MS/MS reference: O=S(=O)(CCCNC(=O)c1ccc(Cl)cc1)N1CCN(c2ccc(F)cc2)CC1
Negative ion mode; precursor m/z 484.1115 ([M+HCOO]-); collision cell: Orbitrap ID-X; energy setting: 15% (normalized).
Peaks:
- strong (> 30 %): 438.106
- medium (5–30 %): 243.060, 257.999
- weak (≤ 5 %): 44.998, 154.006, 210.032
